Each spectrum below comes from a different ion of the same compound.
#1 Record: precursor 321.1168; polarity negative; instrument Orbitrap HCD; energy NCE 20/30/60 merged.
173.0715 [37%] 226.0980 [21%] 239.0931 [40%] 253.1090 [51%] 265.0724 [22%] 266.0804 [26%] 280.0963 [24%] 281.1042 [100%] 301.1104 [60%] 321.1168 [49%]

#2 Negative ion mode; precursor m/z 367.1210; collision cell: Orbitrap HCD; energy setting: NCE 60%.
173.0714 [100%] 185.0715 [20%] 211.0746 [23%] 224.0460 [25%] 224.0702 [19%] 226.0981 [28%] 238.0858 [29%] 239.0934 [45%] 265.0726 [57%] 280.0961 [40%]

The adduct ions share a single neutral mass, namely 322.1241 from 321.1168 as [M-H]-, 322.1228 from 367.1210 as [M+HCOO]-.
Formula	C15H16F2N4O2
Fragments	from the [M-H]- precursor, 301.1104 C15H14FN4O2-, 281.1042 C15H13N4O2-, 253.1090 C14H13N4O-, 239.0931 C13H11N4O-, 173.0715 C10H9N2O-
Smiles	CC(=O)Nc1cc(C(=O)Nc2cnn(C)c2C(F)F)ccc1C
